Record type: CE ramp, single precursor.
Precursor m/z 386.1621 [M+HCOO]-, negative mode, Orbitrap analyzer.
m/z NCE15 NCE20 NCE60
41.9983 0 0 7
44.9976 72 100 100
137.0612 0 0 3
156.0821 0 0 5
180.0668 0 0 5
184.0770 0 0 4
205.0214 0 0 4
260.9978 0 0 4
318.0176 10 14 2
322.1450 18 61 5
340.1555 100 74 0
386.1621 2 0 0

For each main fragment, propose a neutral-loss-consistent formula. 340.1555 C20H22NO4-, 322.1450 C20H20NO3-
Top-ranked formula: C20H23NO4
Best-matching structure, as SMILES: COc1cc(OC)cc(C(=O)NCC2(O)CCc3ccccc3C2)c1
